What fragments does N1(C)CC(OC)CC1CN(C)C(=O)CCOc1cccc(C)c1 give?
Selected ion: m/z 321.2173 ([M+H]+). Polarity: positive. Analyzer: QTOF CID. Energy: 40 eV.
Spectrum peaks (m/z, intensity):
128.107 [1.00]
96.081 [0.64]
94.065 [0.16]
121.065 [0.09]
81.057 [0.06]
82.065 [0.05]
79.054 [0.04]
91.054 [0.04]
